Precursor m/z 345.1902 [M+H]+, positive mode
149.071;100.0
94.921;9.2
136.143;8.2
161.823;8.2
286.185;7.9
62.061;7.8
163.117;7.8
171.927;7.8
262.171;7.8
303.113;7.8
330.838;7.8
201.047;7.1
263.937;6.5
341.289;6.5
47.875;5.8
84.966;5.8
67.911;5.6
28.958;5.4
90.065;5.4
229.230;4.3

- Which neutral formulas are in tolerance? C16H23F3N4O (+1.5 ppm), C13H25ClN8O (-3.1 ppm), C14H29FO8 (-5.0 ppm), C15H31Cl2FN2O (+9.2 ppm); 44 CHNOPSFCl formulas within 10 ppm
- What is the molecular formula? C16H23F3N4O
- Major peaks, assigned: 163.117 C8H15F2N+, 149.071 C8H9N2O+
- Give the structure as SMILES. Cc1cc(NC(=O)N2CCN(CC(F)(F)F)CC(C)C2)c(C)cn1
- Name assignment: N-(2,5-dimethylpyridin-4-yl)-6-methyl-4-(2,2,2-trifluoroethyl)-1,4-diazepane-1-carboxamide
- Instrument: Bruker timsTOF Pro 2
- Energy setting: 60 eV
- Collision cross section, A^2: 261.0
